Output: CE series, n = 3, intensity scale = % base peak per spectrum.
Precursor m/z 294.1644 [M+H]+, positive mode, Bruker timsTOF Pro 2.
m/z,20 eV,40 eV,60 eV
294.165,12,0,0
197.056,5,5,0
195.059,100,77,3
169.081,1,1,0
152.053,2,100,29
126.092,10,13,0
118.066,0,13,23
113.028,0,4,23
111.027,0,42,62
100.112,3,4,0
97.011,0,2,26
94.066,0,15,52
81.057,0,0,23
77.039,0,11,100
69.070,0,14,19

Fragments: 195.059 C9H11N2OS+; 152.053 C8H10NS+; 126.092 C7H12NO+; 113.028 C5H7NS+; 111.027 C6H7S+; 97.011 C5H5S+; 94.066 C6H8N+; 81.057 C5H7N+
Formula: C15H23N3OS
Smiles: Cc1nc(C2CCCN2C(=O)N(C)C2CCCC2)cs1
Name: N-cyclopentyl-N-methyl-2-(2-methyl-1,3-thiazol-4-yl)pyrrolidine-1-carboxamide
